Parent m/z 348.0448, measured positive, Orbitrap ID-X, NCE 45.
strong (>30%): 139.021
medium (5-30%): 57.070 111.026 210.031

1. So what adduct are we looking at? [M+Na]+
2. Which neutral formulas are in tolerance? C13H15N3O3S2 (+0.3 ppm), C12H15Cl2F2N3O (-1.4 ppm), C8H10F3N7O2S (-4.0 ppm); 42 CHNOPSFCl formulas within 5 ppm
3. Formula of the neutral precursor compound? C13H15N3O3S2
4. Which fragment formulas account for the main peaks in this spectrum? 210.031 C6H9N3NaO2S+; 139.021 C7H7OS+; 111.026 C6H7S+
5. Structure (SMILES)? Cc1scc(C(=O)NS(=O)(=O)c2cnc3n2CCC3)c1C
